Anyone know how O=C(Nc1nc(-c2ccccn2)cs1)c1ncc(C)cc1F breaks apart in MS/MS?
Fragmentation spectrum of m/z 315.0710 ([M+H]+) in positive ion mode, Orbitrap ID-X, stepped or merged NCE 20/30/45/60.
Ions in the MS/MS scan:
83.029  4, 110.040  4 C6H5FN+, 112.056  28 C6H7FN+,
128.051  41, 136.022  13, 156.045  18,
160.051  3, 204.023  85 C9H6N3OS+, 315.071  100 C15H12FN4OS+
